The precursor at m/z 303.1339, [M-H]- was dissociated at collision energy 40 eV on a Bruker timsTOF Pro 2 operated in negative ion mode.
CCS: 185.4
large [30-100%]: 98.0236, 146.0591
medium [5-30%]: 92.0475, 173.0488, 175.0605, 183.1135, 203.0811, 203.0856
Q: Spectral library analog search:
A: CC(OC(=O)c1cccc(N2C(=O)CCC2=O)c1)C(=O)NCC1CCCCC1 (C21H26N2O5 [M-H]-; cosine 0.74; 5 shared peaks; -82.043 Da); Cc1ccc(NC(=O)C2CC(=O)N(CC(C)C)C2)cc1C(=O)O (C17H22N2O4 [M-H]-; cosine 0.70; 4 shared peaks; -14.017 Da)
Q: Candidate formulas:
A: C11H20F4N2O3 (+0.6 ppm), C13H24ClF3O2 (-1.7 ppm), C16H23ClF2O (+2.1 ppm), C16H20N2O4 (-3.7 ppm); 31 CHNOPSFCl formulas within 10 ppm
Q: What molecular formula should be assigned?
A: C16H20N2O4
Q: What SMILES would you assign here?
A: CC(C)CN1CC(C(=O)Nc2cccc(C(=O)O)c2)CC1=O
